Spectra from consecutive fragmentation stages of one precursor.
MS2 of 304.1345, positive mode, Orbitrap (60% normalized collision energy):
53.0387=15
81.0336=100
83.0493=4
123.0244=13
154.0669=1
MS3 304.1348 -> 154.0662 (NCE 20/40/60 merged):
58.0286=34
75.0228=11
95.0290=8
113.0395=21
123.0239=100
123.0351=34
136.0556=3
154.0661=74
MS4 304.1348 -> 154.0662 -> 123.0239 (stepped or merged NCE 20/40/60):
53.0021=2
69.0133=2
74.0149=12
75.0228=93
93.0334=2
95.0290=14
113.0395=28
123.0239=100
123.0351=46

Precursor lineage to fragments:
C17H19FNO3+ -(C9H10O2)-> C8H9FNO+ -(CH5N)-> C7H4FO+
Which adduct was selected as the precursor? [M+H]+. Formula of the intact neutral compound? C17H18FNO3. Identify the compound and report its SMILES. c1ccoc1CN(C(=O)c1ccccc1F)C1CCOCC1.
